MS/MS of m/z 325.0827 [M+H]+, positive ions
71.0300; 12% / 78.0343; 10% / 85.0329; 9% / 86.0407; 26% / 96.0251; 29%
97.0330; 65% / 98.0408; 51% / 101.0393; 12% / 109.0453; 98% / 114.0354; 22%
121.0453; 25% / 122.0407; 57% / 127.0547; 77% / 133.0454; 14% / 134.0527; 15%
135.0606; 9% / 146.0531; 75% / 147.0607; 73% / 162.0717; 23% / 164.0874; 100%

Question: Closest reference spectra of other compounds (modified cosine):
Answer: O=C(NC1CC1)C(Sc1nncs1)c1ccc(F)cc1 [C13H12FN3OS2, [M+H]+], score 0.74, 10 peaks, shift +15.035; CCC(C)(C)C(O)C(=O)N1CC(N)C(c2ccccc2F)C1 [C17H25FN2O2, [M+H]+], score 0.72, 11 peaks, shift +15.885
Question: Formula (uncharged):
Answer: C15H14F2N2O2S
Question: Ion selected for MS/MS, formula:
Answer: C15H15F2N2O2S+
Question: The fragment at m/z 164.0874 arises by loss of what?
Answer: C5H4FNO2S
Question: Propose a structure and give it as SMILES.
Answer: O=S(=O)(c1cncc(F)c1)N1CCCC1c1cccc(F)c1
Question: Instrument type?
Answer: Bruker timsTOF Pro 2
Question: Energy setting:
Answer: 60 eV
